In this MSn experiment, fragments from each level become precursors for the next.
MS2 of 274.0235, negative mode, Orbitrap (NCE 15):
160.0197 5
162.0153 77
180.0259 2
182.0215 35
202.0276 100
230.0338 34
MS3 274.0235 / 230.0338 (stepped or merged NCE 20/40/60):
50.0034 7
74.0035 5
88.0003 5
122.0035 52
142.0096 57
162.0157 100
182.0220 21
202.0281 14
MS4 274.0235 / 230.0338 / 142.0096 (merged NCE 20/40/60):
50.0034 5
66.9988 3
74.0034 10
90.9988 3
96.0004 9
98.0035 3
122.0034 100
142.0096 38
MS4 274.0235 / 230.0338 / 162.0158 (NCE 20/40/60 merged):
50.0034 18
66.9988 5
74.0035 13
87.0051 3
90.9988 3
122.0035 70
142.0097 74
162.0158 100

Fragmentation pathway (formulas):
C10H4F4N3O2-, minus CO2 gives C9H4F4N3-
1. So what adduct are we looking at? [M-H]-
2. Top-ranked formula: C10H5F4N3O2
3. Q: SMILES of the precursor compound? O=C(O)c1nnn(-c2cccc(F)c2)c1C(F)(F)F
